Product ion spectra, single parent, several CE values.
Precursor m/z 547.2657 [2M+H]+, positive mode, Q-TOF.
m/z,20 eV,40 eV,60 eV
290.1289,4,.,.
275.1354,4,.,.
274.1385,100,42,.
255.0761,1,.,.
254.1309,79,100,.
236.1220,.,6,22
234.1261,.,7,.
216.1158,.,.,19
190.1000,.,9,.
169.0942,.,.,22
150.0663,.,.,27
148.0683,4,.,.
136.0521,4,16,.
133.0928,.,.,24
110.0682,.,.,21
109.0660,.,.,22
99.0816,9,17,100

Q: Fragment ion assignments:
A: 150.0663 C7H8N3O+; 99.0816 C6H11O+
Q: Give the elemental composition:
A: C12H17F2N3O2
Q: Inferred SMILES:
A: CC1CC(C)C(C(=O)Nc2c(C(F)F)n[nH]c2C)O1
Q: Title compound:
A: N-[3-(difluoromethyl)-5-methyl-1H-pyrazol-4-yl]-3,5-dimethyloxolane-2-carboxamide
